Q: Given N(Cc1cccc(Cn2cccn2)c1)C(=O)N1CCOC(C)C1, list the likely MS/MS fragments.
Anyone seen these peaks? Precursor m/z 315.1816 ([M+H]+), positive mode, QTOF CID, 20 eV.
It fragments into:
84.082 0.02 <C5H10N+>, 100.076 1.00 <C5H10NO+>, 102.092 0.89 <C5H12NO+>, 105.070 0.07 <C8H9+>, 128.071 0.14 <C6H10NO2+>, 146.060 0.11 <C9H8NO+>, 171.092 0.53 <C11H11N2+>, 204.139 0.08, 214.098 0.82 <C12H12N3O+>, 247.145 0.70 <C14H19N2O2+>, 272.177 0.06, 315.182 0.65 <C17H23N4O2+>
Collision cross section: 173.5
